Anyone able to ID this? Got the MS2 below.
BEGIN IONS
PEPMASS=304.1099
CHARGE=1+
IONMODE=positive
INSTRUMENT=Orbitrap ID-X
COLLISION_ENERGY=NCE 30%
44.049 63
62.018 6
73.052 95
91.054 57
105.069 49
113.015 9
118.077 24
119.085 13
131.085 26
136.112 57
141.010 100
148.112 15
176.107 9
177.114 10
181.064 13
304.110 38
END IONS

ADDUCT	[M+H]+
PRECURSOR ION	C17H19ClNO2+
FRAGMENTS	148.112 C10H14N+; 141.010 C7H6ClO+; 136.112 C9H14N+; 118.077 C9H10+; 105.069 C8H9+; 91.054 C7H7+; 73.052 C3H7NO+; 44.049 C2H6N+
FORMULA	C17H18ClNO2
RDBE	9
GROUPS	amide, benzene ring, aryl chloride
SMILES	O=C(COc1ccc(Cl)cc1)NCCCc1ccccc1
